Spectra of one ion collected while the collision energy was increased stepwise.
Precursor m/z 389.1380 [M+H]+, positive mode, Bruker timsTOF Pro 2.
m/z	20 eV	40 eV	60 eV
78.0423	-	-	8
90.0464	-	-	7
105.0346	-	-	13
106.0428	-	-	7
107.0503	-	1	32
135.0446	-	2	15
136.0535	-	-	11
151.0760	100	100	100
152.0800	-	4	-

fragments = 151.0760 C9H11O2+, 135.0446 C8H7O2+, 107.0503 C7H7O+, 105.0346 C7H5O+
formula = C19H21ClN4O3
smiles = COc1ccc(Cn2ncc(C)c2NC(=O)c2cc(Cl)cn2C)cc1OC
